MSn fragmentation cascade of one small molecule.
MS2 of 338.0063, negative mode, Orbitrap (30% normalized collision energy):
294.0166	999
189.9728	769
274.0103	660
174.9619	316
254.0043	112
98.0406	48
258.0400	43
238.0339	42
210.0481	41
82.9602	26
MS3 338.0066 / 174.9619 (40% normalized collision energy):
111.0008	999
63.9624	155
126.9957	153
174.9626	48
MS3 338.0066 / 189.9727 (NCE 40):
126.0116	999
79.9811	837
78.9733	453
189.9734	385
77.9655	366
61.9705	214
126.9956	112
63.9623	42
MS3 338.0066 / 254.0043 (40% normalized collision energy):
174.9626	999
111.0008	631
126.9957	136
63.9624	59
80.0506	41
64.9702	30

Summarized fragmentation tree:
C12H11ClF2NO4S-, minus CH2F2O2 gives C11H9ClNO2S-
Adduct	[M-H]-
Formula	C12H12ClF2NO4S
Smiles	O=C(O)c1ccc(S(=O)(=O)NC2CCC(F)(F)C2)c(Cl)c1
